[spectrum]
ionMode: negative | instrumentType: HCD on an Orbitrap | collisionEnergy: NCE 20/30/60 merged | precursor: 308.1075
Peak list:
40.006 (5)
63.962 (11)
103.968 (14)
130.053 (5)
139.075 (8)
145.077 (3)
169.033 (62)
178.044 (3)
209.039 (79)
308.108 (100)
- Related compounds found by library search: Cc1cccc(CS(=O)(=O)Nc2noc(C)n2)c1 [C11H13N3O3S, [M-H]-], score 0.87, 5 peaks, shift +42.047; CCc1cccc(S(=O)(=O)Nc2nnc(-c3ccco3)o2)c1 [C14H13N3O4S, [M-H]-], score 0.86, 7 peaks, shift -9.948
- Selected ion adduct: [M-H]-
- Identify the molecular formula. C14H19N3O3S
- Product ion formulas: 169.033 C8H9O2S-, 63.962 O2S-, 40.006 CN2-
- Notes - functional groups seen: sulfonamide; benzene ring
- Connectivity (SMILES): c1ccc(CC)c(S(=O)(=O)Nc2nnc(C(C)(C)C)o2)c1
